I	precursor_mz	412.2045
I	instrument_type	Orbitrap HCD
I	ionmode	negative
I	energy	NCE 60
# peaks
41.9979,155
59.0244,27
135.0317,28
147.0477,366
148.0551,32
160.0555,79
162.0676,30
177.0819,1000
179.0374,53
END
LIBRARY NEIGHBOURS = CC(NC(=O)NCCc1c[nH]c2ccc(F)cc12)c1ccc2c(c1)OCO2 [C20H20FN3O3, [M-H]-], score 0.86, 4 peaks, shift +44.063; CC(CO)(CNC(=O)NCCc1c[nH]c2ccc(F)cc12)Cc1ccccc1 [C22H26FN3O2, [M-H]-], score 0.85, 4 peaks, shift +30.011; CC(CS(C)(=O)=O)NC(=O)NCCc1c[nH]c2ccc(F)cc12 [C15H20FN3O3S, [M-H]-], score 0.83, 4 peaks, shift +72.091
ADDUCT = [M-H]-
FORMULA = C23H28FN3O3
SMILES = COc1ccc(C(NC(=O)NCCc2c[nH]c3ccc(F)cc23)C(C)C)cc1OC
NAME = 1-[1-(3,4-dimethoxyphenyl)-2-methylpropyl]-3-[2-(5-fluoro-1H-indol-3-yl)ethyl]urea
